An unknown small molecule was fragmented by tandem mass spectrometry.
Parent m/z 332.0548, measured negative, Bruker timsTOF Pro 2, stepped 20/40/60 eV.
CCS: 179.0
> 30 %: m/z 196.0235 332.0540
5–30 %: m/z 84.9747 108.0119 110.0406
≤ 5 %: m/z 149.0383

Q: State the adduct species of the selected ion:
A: [M-H]-
Q: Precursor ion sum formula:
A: C12H15FN3O3S2-
Q: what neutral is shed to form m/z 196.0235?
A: C3H8N2O2S
Q: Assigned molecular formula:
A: C12H16FN3O3S2
Q: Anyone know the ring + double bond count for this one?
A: 6
Q: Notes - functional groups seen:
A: amide, sulfonamide, thioether, benzene ring, aryl fluoride
Q: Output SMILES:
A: CN(C)S(=O)(=O)N1CSCC1C(=O)Nc1ccc(F)cc1
